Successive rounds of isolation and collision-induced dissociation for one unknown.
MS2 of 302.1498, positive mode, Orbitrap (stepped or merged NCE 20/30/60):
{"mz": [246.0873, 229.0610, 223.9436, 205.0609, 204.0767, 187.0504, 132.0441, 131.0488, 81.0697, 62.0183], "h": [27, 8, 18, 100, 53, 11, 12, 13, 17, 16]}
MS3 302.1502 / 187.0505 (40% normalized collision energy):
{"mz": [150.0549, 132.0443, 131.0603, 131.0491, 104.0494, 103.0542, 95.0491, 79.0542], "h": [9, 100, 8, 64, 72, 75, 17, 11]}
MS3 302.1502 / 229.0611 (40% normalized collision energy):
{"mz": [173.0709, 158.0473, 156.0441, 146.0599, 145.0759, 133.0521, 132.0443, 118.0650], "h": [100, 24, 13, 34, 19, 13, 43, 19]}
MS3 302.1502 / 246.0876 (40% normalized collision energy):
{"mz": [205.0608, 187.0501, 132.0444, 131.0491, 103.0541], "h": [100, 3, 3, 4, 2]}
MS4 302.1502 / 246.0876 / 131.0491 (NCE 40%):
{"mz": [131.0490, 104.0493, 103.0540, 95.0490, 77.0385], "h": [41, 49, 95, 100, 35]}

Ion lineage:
C16H20N3O3+, minus C6H13NO gives C10H7N2O2+
C16H20N3O3+, minus C4H11N gives C12H9N2O3+
C16H20N3O3+, minus C4H8 gives C12H12N3O3+
1. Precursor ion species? [M+H]+
2. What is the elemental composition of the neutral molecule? C16H19N3O3
3. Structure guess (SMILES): CC1(C)CC(NC(=O)c2cc(-c3ccccc3O)n[nH]2)CO1
